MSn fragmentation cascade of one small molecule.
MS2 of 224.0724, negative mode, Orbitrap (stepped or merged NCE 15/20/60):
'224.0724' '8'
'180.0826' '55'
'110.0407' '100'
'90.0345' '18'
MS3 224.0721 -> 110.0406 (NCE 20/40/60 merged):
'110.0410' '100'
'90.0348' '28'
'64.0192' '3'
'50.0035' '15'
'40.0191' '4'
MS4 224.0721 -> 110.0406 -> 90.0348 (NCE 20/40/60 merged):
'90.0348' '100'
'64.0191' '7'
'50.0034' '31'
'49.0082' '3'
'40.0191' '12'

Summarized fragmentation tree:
C11H11FNO3- -(C5H6O3)-> C6H5FN- -(FH)-> C6H4N-
{"adduct": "[M-H]-", "formula": "C11H12FNO3", "smiles": "CC(C)C(=O)Nc1cccc(F)c1C(=O)O", "name": "2-fluoro-6-(2-methylpropanamido)benzoic acid"}
